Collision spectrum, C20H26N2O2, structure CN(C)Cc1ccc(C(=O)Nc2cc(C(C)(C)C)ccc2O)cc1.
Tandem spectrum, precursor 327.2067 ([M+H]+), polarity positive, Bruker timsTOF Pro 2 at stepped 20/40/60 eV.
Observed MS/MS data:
strong (>30%): 90.047 118.042 164.108 282.150 327.208
medium (5-30%): 89.039 119.086 264.139
